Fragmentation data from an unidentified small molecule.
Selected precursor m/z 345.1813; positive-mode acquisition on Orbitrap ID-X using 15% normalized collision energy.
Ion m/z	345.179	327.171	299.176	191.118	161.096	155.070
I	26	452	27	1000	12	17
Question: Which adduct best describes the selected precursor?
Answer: [M+H]+
Question: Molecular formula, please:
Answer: C19H24N2O4
Question: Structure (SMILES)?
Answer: Cc1c(NC(=O)C2CC2)cccc1NC(=O)C1CCCCC1C(=O)O
